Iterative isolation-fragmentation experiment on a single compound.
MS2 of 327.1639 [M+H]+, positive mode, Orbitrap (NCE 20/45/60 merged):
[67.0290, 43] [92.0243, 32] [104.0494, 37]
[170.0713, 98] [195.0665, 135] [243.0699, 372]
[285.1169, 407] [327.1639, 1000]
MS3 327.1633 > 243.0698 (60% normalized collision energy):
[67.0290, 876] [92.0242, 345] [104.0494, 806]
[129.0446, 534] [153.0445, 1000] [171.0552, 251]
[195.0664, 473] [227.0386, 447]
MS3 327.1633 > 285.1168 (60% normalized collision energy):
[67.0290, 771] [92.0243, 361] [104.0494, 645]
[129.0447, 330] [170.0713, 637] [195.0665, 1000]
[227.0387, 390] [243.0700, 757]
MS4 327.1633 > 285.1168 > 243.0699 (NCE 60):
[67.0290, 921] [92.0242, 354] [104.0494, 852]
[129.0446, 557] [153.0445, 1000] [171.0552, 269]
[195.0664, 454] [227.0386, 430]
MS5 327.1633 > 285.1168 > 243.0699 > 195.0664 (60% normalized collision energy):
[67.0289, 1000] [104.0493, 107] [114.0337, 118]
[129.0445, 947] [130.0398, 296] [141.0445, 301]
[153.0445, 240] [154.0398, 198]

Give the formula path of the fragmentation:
C18H23N4S+ -(C6H12)-> C12H11N4S+
C18H23N4S+ -(C3H6)-> C15H17N4S+ -(C3H6)-> C12H11N4S+ -(CH4S)-> C11H7N4+
Anyone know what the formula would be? C18H22N4S. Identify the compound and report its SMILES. CCCN(CCC)c1nc(SC)nc(-c2ccccc2)c1C#N.
